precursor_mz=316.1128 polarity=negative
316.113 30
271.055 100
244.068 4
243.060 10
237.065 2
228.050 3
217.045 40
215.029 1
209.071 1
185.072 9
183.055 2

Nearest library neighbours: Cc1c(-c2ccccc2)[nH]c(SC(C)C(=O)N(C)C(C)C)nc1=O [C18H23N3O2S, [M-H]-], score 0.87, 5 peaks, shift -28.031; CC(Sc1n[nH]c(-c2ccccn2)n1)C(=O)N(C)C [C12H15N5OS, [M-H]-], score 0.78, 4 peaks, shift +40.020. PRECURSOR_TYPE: [M-H]-. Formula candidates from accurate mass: C16H16F5N (-0.7 ppm), C16H19N3O2S (+0.9 ppm), C13H17F2N3O4 (+4.3 ppm), C13H18ClF2N5 (-5.7 ppm), C18H20ClNO2 (+5.7 ppm); 49 CHNOPSFCl formulas within 10 ppm. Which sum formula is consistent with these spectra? C16H19N3O2S. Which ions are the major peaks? 271.055 C14H11N2O2S-; 244.068 C13H12N2OS-; 243.060 C13H11N2OS-; 217.045 C11H9N2OS-; 185.072 C11H9N2O-. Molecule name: N,N-dimethyl-2-[(5-methyl-4-oxo-6-phenyl-1,4-dihydropyrimidin-2-yl)sulfanyl]propanamide. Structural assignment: Cc1c(-c2ccccc2)[nH]c(SC(C)C(=O)N(C)C)nc1=O. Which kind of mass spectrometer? Bruker timsTOF Pro 2. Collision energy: stepped 20/40/60 eV. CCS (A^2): 182.4.
